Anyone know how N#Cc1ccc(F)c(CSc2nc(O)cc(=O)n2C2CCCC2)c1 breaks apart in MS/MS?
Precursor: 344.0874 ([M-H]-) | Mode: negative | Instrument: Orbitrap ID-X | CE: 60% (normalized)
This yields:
high [30-100%]: 111.020 [C4H3N2O2-]; 146.007 [C8H4NS-]. mid [5-30%]: 67.030 [C3H3N2-]; 68.998; 109.077 [C6H9N2-]. low [0-5%]: 120.025 [C7H3FN-]; 162.002.
